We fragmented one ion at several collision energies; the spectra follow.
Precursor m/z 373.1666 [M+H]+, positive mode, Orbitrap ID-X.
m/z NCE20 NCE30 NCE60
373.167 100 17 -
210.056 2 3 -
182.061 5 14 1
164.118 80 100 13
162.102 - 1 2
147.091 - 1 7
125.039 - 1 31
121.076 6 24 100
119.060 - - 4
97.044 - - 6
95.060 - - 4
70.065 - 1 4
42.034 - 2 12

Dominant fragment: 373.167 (C19H22FN4O3+) at low energy, 121.076 (C7H9N2+) at high energy.
FRAGMENTS	182.061 C9H9FNO2+; 164.118 C9H14N3+; 125.039 C7H6FO+; 121.076 C7H9N2+; 42.034 C2H4N+
FORMULA	C19H21FN4O3
NAME	2-(4-FLUOROPHENOXY)-N-{2-OXO-2-[4-(PYRIDIN-2-YL)PIPERAZIN-1-YL]ETHYL}ACETAMIDE
SMILES	O=C(COc1ccc(F)cc1)NCC(=O)N1CCN(c2ccccn2)CC1
